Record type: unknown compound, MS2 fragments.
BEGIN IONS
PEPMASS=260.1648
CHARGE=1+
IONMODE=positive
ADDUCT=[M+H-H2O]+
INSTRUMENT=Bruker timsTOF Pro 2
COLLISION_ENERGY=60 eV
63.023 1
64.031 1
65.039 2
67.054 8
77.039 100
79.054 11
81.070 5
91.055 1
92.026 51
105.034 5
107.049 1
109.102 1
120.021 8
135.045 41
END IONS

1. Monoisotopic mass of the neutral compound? 277.1678
2. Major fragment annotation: 135.045 C8H7O2+; 92.026 C6H4O+; 77.039 C6H5+
3. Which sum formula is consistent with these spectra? C16H23NO3
4. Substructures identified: amide; alcohol; methoxy; benzene ring
5. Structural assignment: c1(OC)ccccc1C(=O)NCC1(O)CCCCCC1
